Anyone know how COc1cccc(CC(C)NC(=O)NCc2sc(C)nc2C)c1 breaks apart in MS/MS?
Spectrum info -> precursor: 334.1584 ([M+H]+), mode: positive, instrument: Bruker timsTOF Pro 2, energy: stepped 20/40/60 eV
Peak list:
73.0106 21
85.0106 49
102.0374 22
114.0376 298 C5H8NS+
121.0652 72 C8H9O+
126.0376 260 C6H8NS+
127.0453 331 C6H9NS+
149.0967 45 C10H13O+
169.0437 999 C7H9N2OS+
171.0400 57
334.1588 694 C17H24N3O2S+
Collision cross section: 171.8
